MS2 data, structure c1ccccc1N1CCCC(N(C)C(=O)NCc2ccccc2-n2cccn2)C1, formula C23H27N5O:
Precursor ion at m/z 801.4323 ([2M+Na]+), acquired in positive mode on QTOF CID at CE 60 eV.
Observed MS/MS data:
m/z int
213.1387 0.33
222.0657 0.60
223.0600 0.03
412.2110 1.00
